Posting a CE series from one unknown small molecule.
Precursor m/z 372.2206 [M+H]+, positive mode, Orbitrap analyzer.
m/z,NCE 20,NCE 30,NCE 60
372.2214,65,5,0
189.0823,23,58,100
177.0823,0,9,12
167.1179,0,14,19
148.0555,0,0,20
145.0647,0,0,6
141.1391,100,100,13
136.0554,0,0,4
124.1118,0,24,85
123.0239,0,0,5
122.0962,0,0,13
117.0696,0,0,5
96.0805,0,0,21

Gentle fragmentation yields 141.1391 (C8H17N2+) as the main ion, while stronger fragmentation makes 189.0823 (C11H10FN2+) the main ion.
Label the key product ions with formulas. 189.0823 C11H10FN2+, 177.0823 C10H10FN2+, 167.1179 C9H15N2O+, 141.1391 C8H17N2+, 124.1118 C8H14N+, 122.0962 C8H12N+, 96.0805 C6H10N+
Suggest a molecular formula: C20H26FN5O
Propose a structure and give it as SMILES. Cc1nn(-c2ccc(F)cc2)cc1CNC(=O)NC1CCN2CCCCC12
Annotated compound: 3-{[1-(4-fluorophenyl)-3-methyl-1H-pyrazol-4-yl]methyl}-1-(octahydroindolizin-1-yl)urea
